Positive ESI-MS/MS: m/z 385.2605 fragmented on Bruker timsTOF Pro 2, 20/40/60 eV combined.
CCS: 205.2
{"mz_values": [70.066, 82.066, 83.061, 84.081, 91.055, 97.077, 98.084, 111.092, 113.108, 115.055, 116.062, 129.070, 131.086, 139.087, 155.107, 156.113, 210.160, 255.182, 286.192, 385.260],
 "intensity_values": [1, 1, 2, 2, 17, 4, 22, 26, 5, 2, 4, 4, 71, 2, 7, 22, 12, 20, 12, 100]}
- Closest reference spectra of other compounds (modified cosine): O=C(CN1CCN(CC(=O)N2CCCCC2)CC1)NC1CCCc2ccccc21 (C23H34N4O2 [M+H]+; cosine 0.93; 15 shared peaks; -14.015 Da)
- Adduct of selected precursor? [M+H]+
- Which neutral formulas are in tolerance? C16H38Cl2N6 (-0.7 ppm), C22H32N4O2 (+1.8 ppm), C16H34F2N4O4 (-4.1 ppm), C19H38F2O3S (+5.9 ppm), C15H37N4O5P (+8.0 ppm); 38 CHNOPSFCl formulas within 10 ppm
- Formula: C22H32N4O2
- Key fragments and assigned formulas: 286.192 C17H24N3O+, 255.182 C12H23N4O2+, 210.160 C11H20N3O+, 156.113 C7H14N3O+, 131.086 C10H11+, 111.092 C6H11N2+, 98.084 C5H10N2+, 91.055 C7H7+
- Deduced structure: O=C(CN1CCN(CC(=O)N2CCCC2)CC1)NC1CCCc2ccccc21
- Record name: 2-{4-[2-oxo-2-(pyrrolidin-1-yl)ethyl]piperazin-1-yl}-N-(1,2,3,4-tetrahydronaphthalen-1-yl)acetamide
